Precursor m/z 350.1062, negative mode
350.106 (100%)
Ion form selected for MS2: [M+Cl]-
Possible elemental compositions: C12H21N5O3S (+0.9 ppm), C10H23FN3O5P (+2.7 ppm), C15H17F4N3 (+3.0 ppm), C17H18FN3O2 (-4.8 ppm); 18 CHNOPSFCl formulas within 5 ppm
What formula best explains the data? C12H21N5O3S
In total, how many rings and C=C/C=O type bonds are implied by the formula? 5
Which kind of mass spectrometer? Orbitrap ID-X
Energy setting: NCE 15%
